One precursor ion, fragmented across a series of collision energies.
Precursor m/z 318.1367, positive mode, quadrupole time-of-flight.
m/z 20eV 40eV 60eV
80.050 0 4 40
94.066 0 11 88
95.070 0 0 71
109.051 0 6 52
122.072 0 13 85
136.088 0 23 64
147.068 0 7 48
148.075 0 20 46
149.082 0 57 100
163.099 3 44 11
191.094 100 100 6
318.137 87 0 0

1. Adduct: [M+H]+
2. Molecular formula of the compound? C15H16FN5O2
3. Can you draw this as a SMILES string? CC1=C(C(=O)Nc2ccc(O)cc2F)C(C)n2ncnc2N1C
4. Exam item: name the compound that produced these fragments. N-(2-fluoro-4-hydroxyphenyl)-4,5,7-trimethyl-4H,7H-[1,2,4]triazolo[1,5-a]pyrimidine-6-carboxamide
